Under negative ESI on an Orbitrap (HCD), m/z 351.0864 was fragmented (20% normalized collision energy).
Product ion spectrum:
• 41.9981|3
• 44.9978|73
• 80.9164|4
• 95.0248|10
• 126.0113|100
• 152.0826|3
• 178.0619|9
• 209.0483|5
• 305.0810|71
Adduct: [M+HCOO]-
Formula: C14H15ClN4O2
Fragments: 305.0810 C14H14ClN4O2-; 126.0113 C6H5ClN-; 95.0248 C4H3N2O-
Groups: urea; benzene ring; aryl chloride
Smiles: O=c1cccnn1CCCNC(=O)Nc1ccc(Cl)cc1
